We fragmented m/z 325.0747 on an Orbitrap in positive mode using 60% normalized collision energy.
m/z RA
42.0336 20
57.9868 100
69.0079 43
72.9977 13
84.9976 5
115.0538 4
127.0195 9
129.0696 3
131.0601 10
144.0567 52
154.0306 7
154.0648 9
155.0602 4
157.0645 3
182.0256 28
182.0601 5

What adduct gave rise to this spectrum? [M+H]+
Anyone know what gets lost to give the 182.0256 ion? C10H7O
Formula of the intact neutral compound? C16H12N4O2S
Any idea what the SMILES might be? Cc1nnc2sc(COc3ccc4ccccc4c3)nn2c1=O
